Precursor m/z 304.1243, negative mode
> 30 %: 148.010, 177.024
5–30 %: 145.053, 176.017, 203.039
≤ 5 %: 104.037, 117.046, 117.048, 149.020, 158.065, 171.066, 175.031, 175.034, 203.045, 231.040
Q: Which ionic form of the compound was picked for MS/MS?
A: [M-H]-
Q: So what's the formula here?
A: C14H19N5OS
Q: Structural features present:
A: amide; thioether; pyridine
Q: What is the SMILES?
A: O=C(C(C)Sc1n[nH]c(-c2ccccn2)n1)N(CC)CC
Q: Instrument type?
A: Bruker timsTOF Pro 2
Q: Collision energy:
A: 40 eV
Q: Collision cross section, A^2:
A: 175.9
